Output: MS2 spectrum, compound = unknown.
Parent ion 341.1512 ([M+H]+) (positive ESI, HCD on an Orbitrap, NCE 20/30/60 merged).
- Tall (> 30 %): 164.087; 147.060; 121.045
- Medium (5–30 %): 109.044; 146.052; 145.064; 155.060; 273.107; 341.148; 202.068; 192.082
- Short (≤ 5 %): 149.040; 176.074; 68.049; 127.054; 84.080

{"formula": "C17H17FN6O", "smiles": "Cn1cc(-c2cn(C(C(=O)NC3CC3)c3ccc(F)cc3)nn2)cn1"}
